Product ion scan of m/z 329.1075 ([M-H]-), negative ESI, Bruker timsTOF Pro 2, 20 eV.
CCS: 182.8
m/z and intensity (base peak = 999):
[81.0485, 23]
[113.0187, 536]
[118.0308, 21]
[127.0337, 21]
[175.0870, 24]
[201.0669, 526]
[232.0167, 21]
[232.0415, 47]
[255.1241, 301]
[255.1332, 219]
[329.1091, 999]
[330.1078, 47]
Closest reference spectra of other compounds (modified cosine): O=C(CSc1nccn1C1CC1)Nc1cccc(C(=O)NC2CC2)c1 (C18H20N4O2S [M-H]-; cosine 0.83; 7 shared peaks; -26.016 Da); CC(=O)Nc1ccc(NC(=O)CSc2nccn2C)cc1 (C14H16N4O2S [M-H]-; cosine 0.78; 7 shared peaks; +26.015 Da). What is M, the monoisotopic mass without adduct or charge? 330.1150. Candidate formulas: C16H18N4O2S (-0.8 ppm), C10H21Cl2FN6O (+3.0 ppm), C13H19FN4O3S (-4.3 ppm), C12H26O6S2 (-7.0 ppm), C15H19FO7 (+10.0 ppm); 65 CHNOPSFCl formulas within 10 ppm. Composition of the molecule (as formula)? C16H18N4O2S. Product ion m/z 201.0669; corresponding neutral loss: C5H8N2S. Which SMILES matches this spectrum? Cn1ccnc1SCC(=O)Nc1cccc(C(=O)NC2CC2)c1.
